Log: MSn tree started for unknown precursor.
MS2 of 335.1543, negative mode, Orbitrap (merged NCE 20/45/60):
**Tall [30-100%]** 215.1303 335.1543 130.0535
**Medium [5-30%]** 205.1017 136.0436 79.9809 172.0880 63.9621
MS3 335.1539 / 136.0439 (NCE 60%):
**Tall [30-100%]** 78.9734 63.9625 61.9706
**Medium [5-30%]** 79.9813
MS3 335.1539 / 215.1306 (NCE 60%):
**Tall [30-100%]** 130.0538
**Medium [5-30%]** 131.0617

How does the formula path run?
C16H23N4O2S-, minus C12H13N3 gives C4H10NO2S-
C16H23N4O2S-, minus C4H8O2S gives C12H15N4-
adduct	[M-H]-
formula	C16H24N4O2S
smiles	CCCCS(=O)(=O)N1CCN(Cc2nc3ccccc3[nH]2)CC1
